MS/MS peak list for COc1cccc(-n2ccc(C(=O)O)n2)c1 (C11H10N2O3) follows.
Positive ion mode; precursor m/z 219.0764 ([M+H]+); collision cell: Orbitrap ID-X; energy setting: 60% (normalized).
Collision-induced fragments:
79.042	9
95.049	13	C6H7O+
103.042	40
114.034	10
129.045	37	C8H5N2+
130.053	100	C8H6N2+
142.053	61	C9H6N2+
157.040	8	C9H5N2O+
158.047	51	C9H6N2O+
176.058	14	C9H8N2O2+
204.053	18	C10H8N2O3+
219.077	14	C11H11N2O3+
